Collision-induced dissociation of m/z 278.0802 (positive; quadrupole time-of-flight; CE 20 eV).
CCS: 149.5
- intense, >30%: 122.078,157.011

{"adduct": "[M+H]+", "candidate_formulas": "C8H17ClFNO6 (+0.3 ppm), C12H11F4NO2 (+1.2 ppm), C10H16NO6P (+5.1 ppm), C8H18F2NO3PS (+5.8 ppm); 37 CHNOPSFCl formulas within 10 ppm", "formula": "C12H11F4NO2", "precursor_ion": "C12H12F4NO2+", "fragments": "157.011 C7H3F2O2+, 122.078 C5H10F2N+", "smiles": "O=C(c1c(O)cc(F)cc1F)N(CC(F)F)C1CC1"}
